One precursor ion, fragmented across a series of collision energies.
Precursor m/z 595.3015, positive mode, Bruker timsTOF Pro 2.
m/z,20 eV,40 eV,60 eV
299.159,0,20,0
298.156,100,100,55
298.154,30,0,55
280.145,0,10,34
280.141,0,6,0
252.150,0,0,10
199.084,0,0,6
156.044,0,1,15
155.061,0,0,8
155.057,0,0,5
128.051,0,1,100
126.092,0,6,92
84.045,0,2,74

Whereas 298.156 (C17H20N3O2+) is the most intense fragment under gentle conditions, 128.051 (C9H6N+) prevails under harsh ones.
{"adduct": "[2M+H]+", "fragments": "298.156 C17H20N3O2+, 298.154 C17H20N3O2+, 280.145 C17H18N3O+, 252.150 C16H18N3+, 156.044 C10H6NO+, 128.051 C9H6N+, 126.092 C7H12NO+, 84.045 C4H6NO+", "formula": "C17H19N3O2", "smiles": "CC(C)N1CCC(NC(=O)c2nccc3ccccc23)C1=O", "name": "N-[2-oxo-1-(propan-2-yl)pyrrolidin-3-yl]isoquinoline-1-carboxamide"}
